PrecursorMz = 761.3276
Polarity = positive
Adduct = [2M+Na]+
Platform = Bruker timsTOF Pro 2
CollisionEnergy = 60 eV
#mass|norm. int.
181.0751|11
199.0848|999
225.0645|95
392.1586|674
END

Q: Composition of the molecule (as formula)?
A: C20H23N3O4
Q: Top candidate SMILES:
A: CCc1[nH]c(C(=O)Nc2ccccc2N2CCCC2=O)c(C)c1C(=O)OC
Q: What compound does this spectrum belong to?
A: methyl 2-ethyl-4-methyl-5-{[2-(2-oxopyrrolidin-1-yl)phenyl]carbamoyl}-1H-pyrrole-3-carboxylate
